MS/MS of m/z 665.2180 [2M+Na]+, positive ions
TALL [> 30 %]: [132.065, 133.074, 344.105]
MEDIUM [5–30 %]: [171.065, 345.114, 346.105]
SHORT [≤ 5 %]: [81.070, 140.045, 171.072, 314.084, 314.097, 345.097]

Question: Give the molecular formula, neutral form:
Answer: C15H19N3O3S
Question: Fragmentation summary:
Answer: 133.074 C6H10N2Na+
Question: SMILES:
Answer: n1(C(C)C)cnc(S(=O)(=O)Nc2ccccc2C=CCO)c1
Question: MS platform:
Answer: Bruker timsTOF Pro 2
Question: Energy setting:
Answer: 60 eV
Question: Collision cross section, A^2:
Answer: 246.5
